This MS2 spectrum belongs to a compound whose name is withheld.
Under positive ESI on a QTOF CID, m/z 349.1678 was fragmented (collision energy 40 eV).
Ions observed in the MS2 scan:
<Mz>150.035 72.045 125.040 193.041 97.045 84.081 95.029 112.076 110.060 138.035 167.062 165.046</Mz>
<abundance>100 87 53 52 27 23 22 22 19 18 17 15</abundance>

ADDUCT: [M+H]+
NEUTRAL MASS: 348.1598
PRECURSOR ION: C17H22FN4O3+
FRAGMENTS: 193.041 C9H6FN2O2+; 125.040 C7H6FO+; 97.045 C6H6F+; 84.081 C5H10N+; 72.045 C3H6NO+
DIAGNOSTIC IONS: 84.081 = tetrahydropyridinium (piperidine type)
FORMULA: C17H21FN4O3
RDBE: 9
GROUPS: urea; benzene ring; piperidine; aryl fluoride
SMILES: CN(C)C(=O)N1CCC(c2nc(COc3cccc(F)c3)no2)CC1
